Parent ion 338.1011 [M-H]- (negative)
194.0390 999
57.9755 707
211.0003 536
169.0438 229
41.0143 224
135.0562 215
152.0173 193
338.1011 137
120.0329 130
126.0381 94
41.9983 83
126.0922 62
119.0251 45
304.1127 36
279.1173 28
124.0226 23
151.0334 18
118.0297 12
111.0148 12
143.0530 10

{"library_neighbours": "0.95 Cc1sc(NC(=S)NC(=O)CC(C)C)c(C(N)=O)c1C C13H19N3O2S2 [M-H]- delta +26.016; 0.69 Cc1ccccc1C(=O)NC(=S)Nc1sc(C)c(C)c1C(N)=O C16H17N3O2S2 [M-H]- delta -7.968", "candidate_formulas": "C13H22ClNO7 (-0.3 ppm), C23H17NS (+0.6 ppm), C12H19F6NOS (-2.3 ppm), C11H22Cl2F3N3O (-2.4 ppm), C15H21N3O2S2 (+2.5 ppm); 36 CHNOPSFCl formulas within 5 ppm", "formula": "C15H21N3O2S2", "fragments": "211.0003 C8H7N2OS2-, 169.0438 C7H9N2OS-, 152.0173 C7H6NOS-, 126.0381 C6H8NS-, 57.9755 CNS-", "smiles": "Cc1sc(NC(=S)NC(=O)C2CCCCC2)c(C(N)=O)c1C", "instrument": "Orbitrap ID-X, MSn scans merged into one pseudo-MS2", "collision_energy": "stepped or merged NCE 20/30/40/60"}
